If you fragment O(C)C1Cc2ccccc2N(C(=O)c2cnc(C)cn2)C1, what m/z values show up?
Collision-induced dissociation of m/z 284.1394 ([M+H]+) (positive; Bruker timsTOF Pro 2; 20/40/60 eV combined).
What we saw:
252.1142 100
93.0458 80
130.0662 49
121.0405 37
132.0817 26
284.1401 25
117.0583 7
234.1035 5
115.0553 4
158.0613 3
111.0563 3
